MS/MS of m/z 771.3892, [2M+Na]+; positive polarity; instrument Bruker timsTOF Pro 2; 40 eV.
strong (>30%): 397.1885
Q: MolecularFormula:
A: C24H26N2O2
Q: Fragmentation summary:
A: 397.1885 C24H26N2NaO2+
